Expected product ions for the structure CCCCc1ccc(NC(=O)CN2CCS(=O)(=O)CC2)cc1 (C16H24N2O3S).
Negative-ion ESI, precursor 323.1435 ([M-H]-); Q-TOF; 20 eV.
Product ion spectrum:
{205.135, 1000} [C12H17N2O-] {217.135, 34} [C13H17N2O-] {231.150, 242} [C14H19N2O-] {259.182, 176} [C16H23N2O-] {323.144, 191} [C16H23N2O3S-]
